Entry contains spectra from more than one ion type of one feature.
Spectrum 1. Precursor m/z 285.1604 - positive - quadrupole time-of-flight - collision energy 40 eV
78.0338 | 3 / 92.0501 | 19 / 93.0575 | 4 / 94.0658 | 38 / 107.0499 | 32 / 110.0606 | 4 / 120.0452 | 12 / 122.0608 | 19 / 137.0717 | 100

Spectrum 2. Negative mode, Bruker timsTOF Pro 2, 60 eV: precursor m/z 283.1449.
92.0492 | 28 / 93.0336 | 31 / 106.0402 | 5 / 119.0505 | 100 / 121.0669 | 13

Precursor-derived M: 284.1531 from 285.1604 as [M+H]+, 284.1522 from 283.1449 as [M-H]-.
{"formula": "C17H20N2O2", "fragments": "from the [M+H]+ precursor, 137.0717 C7H9N2O+; 122.0608 C7H8NO+; 107.0499 C7H7O+; 94.0658 C6H8N+; 92.0501 C6H6N+", "smiles": "Cc1cncc(C(=O)NC(C)CCc2ccc(O)cc2)c1"}
